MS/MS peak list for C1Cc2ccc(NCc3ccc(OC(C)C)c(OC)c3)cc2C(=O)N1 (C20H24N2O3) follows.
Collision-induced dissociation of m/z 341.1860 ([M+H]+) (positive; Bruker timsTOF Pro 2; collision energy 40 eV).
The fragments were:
high: [137.0606	175.0875]
mid: [120.0817	122.0372	163.0877]
low: [94.0422	132.0819]
